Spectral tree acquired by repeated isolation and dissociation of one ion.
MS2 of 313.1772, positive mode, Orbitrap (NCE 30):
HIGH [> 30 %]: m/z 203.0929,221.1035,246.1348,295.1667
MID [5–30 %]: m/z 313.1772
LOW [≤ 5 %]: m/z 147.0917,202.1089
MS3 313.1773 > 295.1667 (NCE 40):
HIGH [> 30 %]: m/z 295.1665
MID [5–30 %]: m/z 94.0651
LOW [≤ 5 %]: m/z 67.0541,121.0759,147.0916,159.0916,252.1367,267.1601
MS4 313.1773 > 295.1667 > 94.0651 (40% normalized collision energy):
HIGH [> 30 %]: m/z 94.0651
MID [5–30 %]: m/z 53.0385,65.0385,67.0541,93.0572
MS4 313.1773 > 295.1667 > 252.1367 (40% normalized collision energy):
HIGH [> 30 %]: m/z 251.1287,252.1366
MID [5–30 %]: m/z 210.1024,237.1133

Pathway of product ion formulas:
C16H21N6O+ -(H2O)-> C16H19N6+ -(C10H11N5)-> C6H8N+
C16H21N6O+ -(H2O)-> C16H19N6+ -(CH3N2)-> C15H16N4+
Q: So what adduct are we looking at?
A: [M+H]+
Q: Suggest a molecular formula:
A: C16H20N6O
Q: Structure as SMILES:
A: C(CNC(=O)c1cc(-c2c(C)nn(C)c2C)n[nH]1)n1cccc1
